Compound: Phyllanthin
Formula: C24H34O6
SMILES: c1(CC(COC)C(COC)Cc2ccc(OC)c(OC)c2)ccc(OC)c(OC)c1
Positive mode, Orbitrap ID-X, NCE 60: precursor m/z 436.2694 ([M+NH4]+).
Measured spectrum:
| ProductMz | Abund | assignment |
| --- | --- | --- |
| 91.054 | 0.05 | C7H7+ |
| 107.049 | 0.07 | C7H7O+ |
| 108.057 | 0.04 | C7H8O+ |
| 121.065 | 0.03 | C8H9O+ |
| 131.049 | 0.03 | C9H7O+ |
| 136.052 | 0.10 | C8H8O2+ |
| 146.073 | 0.03 | C10H10O+ |
| 147.080 | 0.03 | C10H11O+ |
| 151.075 | 1.00 | C9H11O2+ |
| 163.075 | 0.05 | C10H11O2+ |
| 165.091 | 0.04 | C10H13O2+ |
| 177.091 | 0.08 | C11H13O2+ |
